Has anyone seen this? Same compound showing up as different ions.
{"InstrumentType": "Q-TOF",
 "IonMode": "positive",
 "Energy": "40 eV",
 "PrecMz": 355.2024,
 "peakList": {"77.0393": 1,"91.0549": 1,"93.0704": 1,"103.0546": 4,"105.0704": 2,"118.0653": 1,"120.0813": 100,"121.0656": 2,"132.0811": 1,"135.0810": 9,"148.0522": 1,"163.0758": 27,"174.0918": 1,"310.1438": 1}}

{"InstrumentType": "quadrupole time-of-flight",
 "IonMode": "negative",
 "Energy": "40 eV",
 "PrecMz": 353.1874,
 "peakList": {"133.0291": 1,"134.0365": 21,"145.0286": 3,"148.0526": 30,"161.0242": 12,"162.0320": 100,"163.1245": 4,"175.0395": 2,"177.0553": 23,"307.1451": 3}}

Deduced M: 354.1951 from 355.2024 as [M+H]+; 354.1947 from 353.1874 as [M-H]-.
{"formula": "C21H26N2O3", "fragments": "from the [M+H]+ precursor, 163.0758 C10H11O2+; 135.0810 C9H11O+; 120.0813 C8H10N+; 103.0546 C8H7+", "smiles": "COc1ccc2c(c1)CC(C(=O)Nc1ccc(CCN(C)C)cc1)CO2"}
